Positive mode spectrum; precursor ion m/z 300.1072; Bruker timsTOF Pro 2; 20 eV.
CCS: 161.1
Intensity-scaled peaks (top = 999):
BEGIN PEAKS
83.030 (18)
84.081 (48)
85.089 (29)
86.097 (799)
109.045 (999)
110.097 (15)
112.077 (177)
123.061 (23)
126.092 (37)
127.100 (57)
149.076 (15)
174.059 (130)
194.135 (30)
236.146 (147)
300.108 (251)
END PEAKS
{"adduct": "[M+H]+", "formula": "C14H18FNO3S", "smiles": "CCN(C(=O)CS(=O)(=O)Cc1cccc(F)c1)C1CC1", "name": "N-cyclopropyl-N-ethyl-2-[(3-fluorophenyl)methanesulfonyl]acetamide"}
